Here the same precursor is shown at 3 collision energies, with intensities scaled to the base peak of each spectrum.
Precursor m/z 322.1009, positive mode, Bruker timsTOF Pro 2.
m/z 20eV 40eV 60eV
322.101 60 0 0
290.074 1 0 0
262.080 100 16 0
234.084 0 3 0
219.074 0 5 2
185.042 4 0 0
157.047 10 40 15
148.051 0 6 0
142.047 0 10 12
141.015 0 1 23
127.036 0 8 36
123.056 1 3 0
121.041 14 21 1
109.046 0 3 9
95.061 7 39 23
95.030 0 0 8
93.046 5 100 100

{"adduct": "[M+H]+", "fragments": "262.080 C13H10F2N3O+; 157.047 C8H7F2O+; 142.047 C7H6F2N+; 141.015 C7H3F2O+; 127.036 C7H5F2+", "formula": "C15H13F2N3O3", "smiles": "COC(=O)C(NC(=O)c1cnc(C)cn1)c1cc(F)ccc1F", "name": "methyl 2-(2,5-difluorophenyl)-2-[(5-methylpyrazin-2-yl)formamido]acetate"}
